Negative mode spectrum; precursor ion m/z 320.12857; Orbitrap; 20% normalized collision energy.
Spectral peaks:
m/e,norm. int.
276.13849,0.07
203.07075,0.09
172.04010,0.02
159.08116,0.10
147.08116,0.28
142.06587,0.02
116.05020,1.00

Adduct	[M-H]-
Formula	C20H19NO3
Rdbe	12
Groups	carboxylic acid; ketone; benzene ring; indole
Name	Auxinole
Smiles	Cc1ccc(C(=O)CC(C(=O)O)c2c[nH]c3ccccc23)c(C)c1
